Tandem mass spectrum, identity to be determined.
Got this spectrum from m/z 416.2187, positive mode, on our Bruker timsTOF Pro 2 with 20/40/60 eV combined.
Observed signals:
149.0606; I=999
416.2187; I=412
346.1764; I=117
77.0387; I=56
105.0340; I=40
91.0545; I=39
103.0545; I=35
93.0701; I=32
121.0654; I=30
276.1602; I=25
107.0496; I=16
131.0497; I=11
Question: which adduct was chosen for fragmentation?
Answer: [M+H]+
Question: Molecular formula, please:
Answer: C22H29N3O5
Question: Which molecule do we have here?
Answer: 1-[(2,3-dihydro-1,4-benzodioxin-5-yl)methyl]-4-ethoxy-4-{3-[(2R)-oxolan-2-yl]-1,2,4-oxadiazol-5-yl}piperidine
Question: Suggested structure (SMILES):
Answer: CCOC1(c2nc(C3CCCO3)no2)CCN(Cc2cccc3c2OCCO3)CC1
